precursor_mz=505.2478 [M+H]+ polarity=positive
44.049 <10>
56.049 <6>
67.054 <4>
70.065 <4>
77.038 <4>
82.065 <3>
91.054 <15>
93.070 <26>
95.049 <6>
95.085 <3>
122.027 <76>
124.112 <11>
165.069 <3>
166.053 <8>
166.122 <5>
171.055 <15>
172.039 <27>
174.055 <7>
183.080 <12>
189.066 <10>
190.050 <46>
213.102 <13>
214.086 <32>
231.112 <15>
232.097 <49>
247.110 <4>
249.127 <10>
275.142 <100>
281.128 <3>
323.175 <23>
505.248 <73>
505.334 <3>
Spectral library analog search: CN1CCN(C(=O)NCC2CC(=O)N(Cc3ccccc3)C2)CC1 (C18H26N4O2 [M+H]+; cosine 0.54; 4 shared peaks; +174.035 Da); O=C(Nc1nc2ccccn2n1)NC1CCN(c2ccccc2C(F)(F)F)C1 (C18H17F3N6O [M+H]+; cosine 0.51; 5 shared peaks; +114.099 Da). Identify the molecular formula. C25H36N4O5S. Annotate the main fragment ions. 275.142 C12H23N2O3S+, 214.086 C13H12NO2+, 183.080 C5H15N2O3S+, 172.039 C10H6NO2+, 171.055 C10H7N2O+, 122.027 C3H8NO2S+, 93.070 C7H9+, 91.054 C7H7+. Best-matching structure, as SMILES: CC(C)n1c(=O)c(C(=O)NC2CC3CCC(C2)N3CC(O)CN(C)S(C)(=O)=O)cc2ccccc21. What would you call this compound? Velusetrag. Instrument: Orbitrap ID-X. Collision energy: stepped or merged NCE 20/45/60.
